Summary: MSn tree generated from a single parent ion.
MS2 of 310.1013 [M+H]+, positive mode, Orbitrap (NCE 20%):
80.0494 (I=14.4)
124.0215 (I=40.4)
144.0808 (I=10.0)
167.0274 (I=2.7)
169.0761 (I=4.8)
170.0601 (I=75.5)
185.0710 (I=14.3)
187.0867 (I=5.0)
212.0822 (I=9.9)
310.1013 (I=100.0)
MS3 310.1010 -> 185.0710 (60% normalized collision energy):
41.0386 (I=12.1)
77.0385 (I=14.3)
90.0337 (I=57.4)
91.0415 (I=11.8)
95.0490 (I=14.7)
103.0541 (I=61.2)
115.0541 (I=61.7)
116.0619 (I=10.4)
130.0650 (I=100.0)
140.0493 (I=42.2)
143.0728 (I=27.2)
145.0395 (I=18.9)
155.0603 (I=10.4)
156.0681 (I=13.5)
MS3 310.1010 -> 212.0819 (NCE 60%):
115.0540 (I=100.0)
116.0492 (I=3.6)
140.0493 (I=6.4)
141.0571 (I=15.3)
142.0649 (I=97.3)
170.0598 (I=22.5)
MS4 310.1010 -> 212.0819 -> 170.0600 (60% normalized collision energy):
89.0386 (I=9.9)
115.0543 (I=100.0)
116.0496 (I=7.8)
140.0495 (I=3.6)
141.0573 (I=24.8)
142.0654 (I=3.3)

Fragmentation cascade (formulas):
C17H16N3OS+ -(C6H7NS)-> C11H9N2O+
C17H16N3OS+ -(C5H6S)-> C12H10N3O+ -(CH2N2)-> C11H8NO+
{"formula": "C17H15N3OS", "smiles": "Cc1ccsc1C=NNC(=O)c1ccc(-n2cccc2)cc1"}
